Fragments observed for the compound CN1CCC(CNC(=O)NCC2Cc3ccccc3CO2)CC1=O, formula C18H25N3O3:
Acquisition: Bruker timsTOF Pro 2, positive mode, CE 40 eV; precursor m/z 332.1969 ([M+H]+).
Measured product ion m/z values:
small peaks: 68.050	91.054	147.080 | mid-size peaks: 82.065	105.070	112.076	117.070	119.086	129.070	164.108	169.097 | big peaks: 126.092	143.118	146.097
